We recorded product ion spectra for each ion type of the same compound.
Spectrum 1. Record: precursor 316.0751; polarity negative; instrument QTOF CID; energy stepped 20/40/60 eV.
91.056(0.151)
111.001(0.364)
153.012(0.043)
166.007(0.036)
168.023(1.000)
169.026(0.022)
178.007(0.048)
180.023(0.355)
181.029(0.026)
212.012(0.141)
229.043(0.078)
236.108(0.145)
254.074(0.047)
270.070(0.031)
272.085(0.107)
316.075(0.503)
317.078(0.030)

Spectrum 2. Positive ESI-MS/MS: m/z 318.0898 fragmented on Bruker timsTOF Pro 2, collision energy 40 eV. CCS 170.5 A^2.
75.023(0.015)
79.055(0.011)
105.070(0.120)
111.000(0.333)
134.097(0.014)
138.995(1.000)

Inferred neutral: 317.0824 from 316.0751 as [M-H]-, 317.0825 from 318.0898 as [M+H]+
FORMULA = C17H16ClNO3
FRAGMENTS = from the [M+H]+ precursor, 138.995 C7H4ClO+, 111.000 C6H4Cl+, 105.070 C8H9+
SMILES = O=C(O)CN(CCc1ccccc1)C(=O)c1ccc(Cl)cc1
